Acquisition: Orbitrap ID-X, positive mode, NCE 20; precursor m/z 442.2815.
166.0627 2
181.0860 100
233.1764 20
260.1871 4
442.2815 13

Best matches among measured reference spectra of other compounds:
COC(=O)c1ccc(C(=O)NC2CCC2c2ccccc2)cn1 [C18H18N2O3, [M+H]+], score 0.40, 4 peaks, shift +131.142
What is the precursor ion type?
[M+H]+
Determine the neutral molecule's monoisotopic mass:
441.2740
Neutral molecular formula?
C24H35N5O3
Assign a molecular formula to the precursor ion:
C24H36N5O3+
Identify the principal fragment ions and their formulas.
260.1871 C14H22N5+; 233.1764 C13H21N4+; 181.0860 C10H13O3+
Substructure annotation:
methoxy, tertiary amine, benzene ring, piperazine, pyrimidine
Which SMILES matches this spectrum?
CCCN1CCN(c2ncc3c(n2)CCN(Cc2ccc(OC)c(OC)c2OC)C3)CC1
Name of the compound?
1-PROPYL-4-{6-[(2,3,4-TRIMETHOXYPHENYL)METHYL]-5H,6H,7H,8H-PYRIDO[4,3-D]PYRIMIDIN-2-YL}PIPERAZINE
